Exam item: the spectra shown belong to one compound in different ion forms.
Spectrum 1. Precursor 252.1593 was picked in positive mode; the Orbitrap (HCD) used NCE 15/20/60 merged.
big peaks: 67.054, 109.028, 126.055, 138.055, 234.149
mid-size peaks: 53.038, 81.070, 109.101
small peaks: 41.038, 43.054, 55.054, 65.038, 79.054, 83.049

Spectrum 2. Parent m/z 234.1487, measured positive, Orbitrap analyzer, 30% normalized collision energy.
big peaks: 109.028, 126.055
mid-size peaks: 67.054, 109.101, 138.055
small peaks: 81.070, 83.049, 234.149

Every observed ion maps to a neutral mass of 251.1520 from 252.1593 as [M+H]+, 251.1520 from 234.1487 as [M+H-H2O]+.
Q: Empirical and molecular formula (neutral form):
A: C14H21NO3
Q: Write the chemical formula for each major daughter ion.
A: from the [M+H]+ precursor, 234.149 C14H20NO2+, 138.055 C7H8NO2+, 126.055 C6H8NO2+, 109.028 C6H5O2+, 67.054 C5H7+
Q: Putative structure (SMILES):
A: c1cc(C(=O)NCC2(O)CCCCCC2)oc1C
Q: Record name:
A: N-[(1-hydroxycycloheptyl)methyl]-5-methylfuran-2-carboxamide
